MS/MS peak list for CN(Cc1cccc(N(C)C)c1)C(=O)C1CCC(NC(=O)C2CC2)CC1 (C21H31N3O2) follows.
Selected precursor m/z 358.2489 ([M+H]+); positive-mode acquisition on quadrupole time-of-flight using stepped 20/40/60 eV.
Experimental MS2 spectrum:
major, >30%: 134.0968 [C9H12N+] 358.2499 [C21H32N3O2+]
moderate, 5-30%: 91.0543 [C7H7+] 93.0699 [C7H9+] 119.0731 [C8H9N+] 273.1967 [C17H25N2O+]
minor, <5%: 77.0383 [C6H5+] 94.0652 [C6H8N+] 118.0653 [C8H8N+]
CCS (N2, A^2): 184.5
